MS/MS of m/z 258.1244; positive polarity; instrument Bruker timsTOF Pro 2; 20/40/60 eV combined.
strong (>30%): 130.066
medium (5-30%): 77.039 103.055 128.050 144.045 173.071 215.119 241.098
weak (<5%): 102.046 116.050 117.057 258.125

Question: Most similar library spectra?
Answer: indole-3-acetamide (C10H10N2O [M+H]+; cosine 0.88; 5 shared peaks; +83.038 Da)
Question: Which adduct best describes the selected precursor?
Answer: [M+H]+
Question: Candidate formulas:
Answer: C8H21Cl2N5 (-1.1 ppm), C14H15N3O2 (+2.7 ppm), C11H19ClF3N (+5.1 ppm), C8H17F2N3O4 (-6.2 ppm), C9H15F4N3O (+7.8 ppm); 16 CHNOPSFCl formulas within 10 ppm
Question: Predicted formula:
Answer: C14H15N3O2
Question: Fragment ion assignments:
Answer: 215.119 C13H15N2O+; 130.066 C9H8N+; 77.039 C6H5+
Question: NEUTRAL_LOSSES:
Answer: CHNO (isocyanic acid) to 215.119
Question: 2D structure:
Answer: NC(=O)c1cn(CC(=O)NC2CC2)c2ccccc12
